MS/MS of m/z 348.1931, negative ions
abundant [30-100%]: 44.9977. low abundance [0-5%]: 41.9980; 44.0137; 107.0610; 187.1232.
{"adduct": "[M+HCOO]-", "formula": "C17H25N3O2", "smiles": "CC(O)CCNC(=O)Nc1ccccc1N1CC2CCC1C2", "instrument": "Orbitrap ID-X", "collision_energy": "60% (normalized)"}
